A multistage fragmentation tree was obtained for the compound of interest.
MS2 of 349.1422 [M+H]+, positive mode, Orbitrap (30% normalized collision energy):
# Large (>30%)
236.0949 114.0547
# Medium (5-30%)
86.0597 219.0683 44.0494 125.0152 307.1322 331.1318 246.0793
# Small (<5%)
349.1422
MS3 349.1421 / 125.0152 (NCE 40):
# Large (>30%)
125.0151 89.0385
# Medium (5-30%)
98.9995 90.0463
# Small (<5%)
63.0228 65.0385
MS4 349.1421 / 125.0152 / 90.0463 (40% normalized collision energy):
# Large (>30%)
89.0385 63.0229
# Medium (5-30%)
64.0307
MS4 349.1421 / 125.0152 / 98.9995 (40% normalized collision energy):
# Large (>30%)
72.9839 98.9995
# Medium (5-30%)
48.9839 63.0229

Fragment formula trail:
C17H22ClN4O2+, minus C10H16N4O2 gives C7H6Cl+, minus Cl gives C7H6+
C17H22ClN4O2+, minus C10H16N4O2 gives C7H6Cl+, minus C2H2 gives C5H4Cl+
From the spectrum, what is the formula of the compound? C17H21ClN4O2. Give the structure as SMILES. CC(=O)N(C)CC(=O)NCCc1cn(Cc2ccc(Cl)cc2)cn1.
